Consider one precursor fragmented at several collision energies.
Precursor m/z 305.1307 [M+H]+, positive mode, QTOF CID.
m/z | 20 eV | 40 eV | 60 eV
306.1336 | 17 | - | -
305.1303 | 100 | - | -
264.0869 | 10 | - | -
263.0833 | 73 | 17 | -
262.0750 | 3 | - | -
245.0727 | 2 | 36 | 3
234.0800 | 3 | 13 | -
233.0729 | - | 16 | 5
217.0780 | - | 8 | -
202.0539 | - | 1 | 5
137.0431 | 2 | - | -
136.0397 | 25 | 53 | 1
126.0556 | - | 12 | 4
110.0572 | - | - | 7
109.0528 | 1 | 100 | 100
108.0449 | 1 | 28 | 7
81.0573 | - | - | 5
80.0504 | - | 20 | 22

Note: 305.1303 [C16H18FN2O3+] is the top peak at low CE, replaced by 109.0528 [C6H7NO+] once the energy is high.
1. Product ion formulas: 263.0833 C13H12FN2O3+; 245.0727 C13H10FN2O2+; 234.0800 C12H11FN2O2+; 233.0729 C12H10FN2O2+; 136.0397 C7H6NO2+; 109.0528 C6H7NO+; 108.0449 C6H6NO+
2. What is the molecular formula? C16H17FN2O3
3. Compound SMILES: CC(C)Oc1cc(F)ccc1NC(=O)c1ccn(C)c(=O)c1
